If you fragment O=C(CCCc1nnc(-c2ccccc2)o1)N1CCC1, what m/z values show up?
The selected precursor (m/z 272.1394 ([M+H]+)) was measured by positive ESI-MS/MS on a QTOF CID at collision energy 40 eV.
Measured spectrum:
strong (>30%): 105.0340 187.0872 [C11H11N2O+]
medium (5-30%): 77.0388 [C6H5+] 104.0501 119.0613 [C7H7N2+] 130.0658 145.0402 [C8H5N2O+] 215.0814 [C12H11N2O2+]
CCS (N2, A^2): 165.1
